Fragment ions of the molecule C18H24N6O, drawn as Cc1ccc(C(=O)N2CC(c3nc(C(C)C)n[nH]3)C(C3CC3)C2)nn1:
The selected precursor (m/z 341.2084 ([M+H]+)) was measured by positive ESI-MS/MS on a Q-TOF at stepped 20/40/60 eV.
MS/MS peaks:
+++ [over 30%]: 192.150 341.210
++ [5 to 30%]: 121.040 138.103 150.067 150.104 176.119
+ [up to 5%]: 93.046 112.088 125.095 162.103 177.123 204.150 230.130
Ion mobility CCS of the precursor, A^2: 182.0
